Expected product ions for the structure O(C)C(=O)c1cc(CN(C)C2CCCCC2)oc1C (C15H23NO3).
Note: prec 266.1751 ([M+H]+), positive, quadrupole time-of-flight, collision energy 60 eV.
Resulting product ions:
121.029 100 C7H5O2+
93.034 45 C6H5O+
79.019 12 C5H3O+
65.040 10 C5H5+
Ion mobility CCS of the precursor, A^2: 168.9
